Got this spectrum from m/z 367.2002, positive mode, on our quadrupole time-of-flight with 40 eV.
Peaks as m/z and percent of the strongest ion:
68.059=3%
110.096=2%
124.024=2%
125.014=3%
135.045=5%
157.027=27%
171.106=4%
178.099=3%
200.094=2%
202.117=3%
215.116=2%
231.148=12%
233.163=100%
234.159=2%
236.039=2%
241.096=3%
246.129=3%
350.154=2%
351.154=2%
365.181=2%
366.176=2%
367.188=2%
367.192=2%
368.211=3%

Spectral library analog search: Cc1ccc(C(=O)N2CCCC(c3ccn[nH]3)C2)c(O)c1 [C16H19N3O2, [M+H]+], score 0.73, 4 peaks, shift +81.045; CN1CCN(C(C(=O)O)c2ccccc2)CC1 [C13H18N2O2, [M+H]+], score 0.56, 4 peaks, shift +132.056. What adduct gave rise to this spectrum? [M+Na]+. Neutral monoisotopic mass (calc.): 344.2100. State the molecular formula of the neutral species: C20H28N2O3. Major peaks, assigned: 233.163 C12H22N2NaO+; 231.148 C12H20N2NaO+; 171.106 C12H13N+; 135.045 C8H7O2+. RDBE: 8. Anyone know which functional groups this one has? amide; phenol; benzene ring; piperidine. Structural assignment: Cc1ccc(O)c(C(=O)N2CCC(NC(=O)C3CCCCC3)CC2)c1.
